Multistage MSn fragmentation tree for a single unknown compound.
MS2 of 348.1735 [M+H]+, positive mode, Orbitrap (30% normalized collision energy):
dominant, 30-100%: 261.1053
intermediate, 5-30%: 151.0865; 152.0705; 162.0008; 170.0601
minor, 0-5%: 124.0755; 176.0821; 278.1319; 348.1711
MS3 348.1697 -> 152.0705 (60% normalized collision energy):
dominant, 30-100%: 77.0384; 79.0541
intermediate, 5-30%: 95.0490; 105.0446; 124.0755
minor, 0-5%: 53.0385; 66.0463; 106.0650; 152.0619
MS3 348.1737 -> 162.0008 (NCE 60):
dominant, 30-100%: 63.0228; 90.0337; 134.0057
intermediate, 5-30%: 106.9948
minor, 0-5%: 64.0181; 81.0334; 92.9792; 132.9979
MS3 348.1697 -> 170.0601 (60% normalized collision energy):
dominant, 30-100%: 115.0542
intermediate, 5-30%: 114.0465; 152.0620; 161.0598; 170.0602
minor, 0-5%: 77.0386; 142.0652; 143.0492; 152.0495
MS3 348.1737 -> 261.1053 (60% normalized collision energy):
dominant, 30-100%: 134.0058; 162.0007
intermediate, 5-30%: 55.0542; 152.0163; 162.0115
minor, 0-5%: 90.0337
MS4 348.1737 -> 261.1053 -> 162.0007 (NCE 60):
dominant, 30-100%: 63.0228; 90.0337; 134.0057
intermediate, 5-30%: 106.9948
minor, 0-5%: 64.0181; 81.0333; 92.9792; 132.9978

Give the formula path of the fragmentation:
C18H26N3O2S+ -(C10H22N2O)-> C8H4NOS+
C18H26N3O2S+ -(C7H18N2OS)-> C11H8NO+
C18H26N3O2S+ -(C4H9NO)-> C14H17N2OS+ -(C6H13N)-> C8H4NOS+
FORMULA	C18H25N3O2S
SMILES	CC(C)C(=O)NC(=S)Nc1ccc(C(=O)N2CCCCCC2)cc1
NAME	N-[4-(1-azepanylcarbonyl)phenyl]-N'-isobutyrylthiourea
